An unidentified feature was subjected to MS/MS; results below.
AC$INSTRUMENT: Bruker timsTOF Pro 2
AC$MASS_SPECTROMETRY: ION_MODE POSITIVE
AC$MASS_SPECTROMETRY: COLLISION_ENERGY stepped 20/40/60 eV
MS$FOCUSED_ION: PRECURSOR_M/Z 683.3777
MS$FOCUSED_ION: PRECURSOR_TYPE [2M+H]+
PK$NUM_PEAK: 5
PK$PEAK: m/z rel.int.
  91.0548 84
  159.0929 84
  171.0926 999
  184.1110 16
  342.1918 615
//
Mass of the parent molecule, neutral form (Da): 341.1852
What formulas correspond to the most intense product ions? 342.1918 C18H24N5O2+; 171.0926 C11H11N2+; 159.0929 C10H11N2+; 91.0548 C7H7+
What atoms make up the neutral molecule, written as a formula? C18H23N5O2
Total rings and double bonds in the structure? 10
Which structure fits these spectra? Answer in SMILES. CC1C(=O)NCCCN1C(=O)NCc1ccc(Cn2ccnc2)cc1
